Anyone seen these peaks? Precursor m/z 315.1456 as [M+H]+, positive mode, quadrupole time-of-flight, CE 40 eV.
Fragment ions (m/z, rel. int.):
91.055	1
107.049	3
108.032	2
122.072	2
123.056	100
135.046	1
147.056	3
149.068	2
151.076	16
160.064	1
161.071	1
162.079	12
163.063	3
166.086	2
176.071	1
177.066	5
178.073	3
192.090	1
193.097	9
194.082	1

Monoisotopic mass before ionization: 314.1379. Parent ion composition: C16H19N4O3+. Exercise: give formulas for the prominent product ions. 193.097 C10H13N2O2+, 178.073 C9H10N2O2+, 177.066 C9H9N2O2+, 163.063 C7H7N4O+, 162.079 C9H10N2O+, 151.076 C9H11O2+, 107.049 C7H7O+. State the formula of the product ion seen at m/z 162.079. C9H10N2O+. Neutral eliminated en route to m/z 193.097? C6H6N2O. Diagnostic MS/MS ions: 107.049 = hydroxybenzyl. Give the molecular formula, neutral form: C16H18N4O3. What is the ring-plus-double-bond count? 10. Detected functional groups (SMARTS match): methoxy; benzene ring; pyrazole. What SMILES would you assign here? CCc1cc(-c2nc(Cc3ccc(OC)c(OC)c3)no2)n[nH]1.
